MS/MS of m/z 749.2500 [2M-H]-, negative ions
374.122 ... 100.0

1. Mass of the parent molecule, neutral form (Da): 375.1282
2. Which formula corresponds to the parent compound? C20H19F2NO4
3. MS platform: Bruker timsTOF Pro 2
4. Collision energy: 20 eV
5. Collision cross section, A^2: 262.8
